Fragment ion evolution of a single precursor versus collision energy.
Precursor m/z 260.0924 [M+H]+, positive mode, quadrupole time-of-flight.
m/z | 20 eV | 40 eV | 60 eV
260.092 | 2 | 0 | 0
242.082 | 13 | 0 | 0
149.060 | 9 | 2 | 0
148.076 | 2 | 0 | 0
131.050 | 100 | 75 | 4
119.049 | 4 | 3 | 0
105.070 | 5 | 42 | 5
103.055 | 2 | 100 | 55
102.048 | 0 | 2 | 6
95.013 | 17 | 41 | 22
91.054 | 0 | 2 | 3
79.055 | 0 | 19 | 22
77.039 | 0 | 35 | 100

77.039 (C6H5+) becomes the base peak at high energy, while 131.050 (C9H7O+) holds that role at low energy.
Which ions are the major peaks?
242.082 C14H12NO3+, 131.050 C9H7O+, 105.070 C8H9+, 103.055 C8H7+, 95.013 C5H3O2+, 79.055 C6H7+, 77.039 C6H5+
Neutral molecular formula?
C14H13NO4
Annotated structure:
O=C(O)c1ccc(CCNC(=O)c2ccoc2)cc1
State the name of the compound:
4-{2-[(furan-3-yl)formamido]ethyl}benzoic acid
